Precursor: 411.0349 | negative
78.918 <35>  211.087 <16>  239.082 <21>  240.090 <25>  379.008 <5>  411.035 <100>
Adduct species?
[M-H]-
MolecularFormula:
C20H17BrN2O3
Major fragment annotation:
379.008 C19H12BrN2O2-; 240.090 C14H12N2O2-; 239.082 C14H11N2O2-; 211.087 C13H11N2O-; 78.918 Br-
Can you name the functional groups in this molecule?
amide, methoxy, benzene ring, pyridine, aryl bromide
SMILES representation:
c1c(C(=O)Nc2cccnc2)ccc(OC)c1COc1ccccc1Br
MS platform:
Orbitrap ID-X
CE:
20% (normalized)
